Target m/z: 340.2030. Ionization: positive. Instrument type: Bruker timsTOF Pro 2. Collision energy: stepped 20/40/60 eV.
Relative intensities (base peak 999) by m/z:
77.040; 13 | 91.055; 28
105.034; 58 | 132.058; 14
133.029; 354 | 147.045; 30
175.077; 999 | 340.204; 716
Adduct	[M+H]+
Precursor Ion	C20H26N3O2+
Fragments	175.077 C11H11O2+; 133.029 C8H5O2+; 105.034 C7H5O+
Formula	C20H25N3O2
Smiles	CC1(C)COc2c(C(=O)N3CCC(Cc4ncc[nH]4)CC3)cccc21
